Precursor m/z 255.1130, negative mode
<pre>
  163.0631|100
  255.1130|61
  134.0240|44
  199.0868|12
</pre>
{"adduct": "[M-H]-", "neutral_mass": "256.1212", "candidate_formulas": "C10H17ClN6 (-0.2 ppm), C8H13FN8O (+2.5 ppm), C15H16N2O2 (-3.5 ppm), C6H18FN6O2P (-4.0 ppm), C8H21FN4S2 (+4.3 ppm); 9 CHNOPSFCl formulas within 5 ppm", "formula": "C15H16N2O2", "fragments": "199.0868 C12H11N2O-; 163.0631 C9H9NO2-; 134.0240 C7H4NO2-", "rdbe": "9", "smiles": "CCC(=O)Nc1cccc(OCc2cccnc2)c1", "instrument": "Orbitrap ID-X", "collision_energy": "20% (normalized)"}
